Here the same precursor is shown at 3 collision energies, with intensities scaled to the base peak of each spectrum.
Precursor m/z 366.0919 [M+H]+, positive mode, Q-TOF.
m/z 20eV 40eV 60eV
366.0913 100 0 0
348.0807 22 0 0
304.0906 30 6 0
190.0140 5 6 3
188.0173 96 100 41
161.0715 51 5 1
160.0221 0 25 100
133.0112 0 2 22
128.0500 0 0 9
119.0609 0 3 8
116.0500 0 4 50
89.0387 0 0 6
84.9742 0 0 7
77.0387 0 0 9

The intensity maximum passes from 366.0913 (C19H16N3O3S+) at low energy to 160.0221 (C9H6NS+) at high energy.
{"formula": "C19H15N3O3S", "smiles": "O=C(Nc1ccccc1N1CCOC1=O)c1csc(-c2ccccc2)n1"}
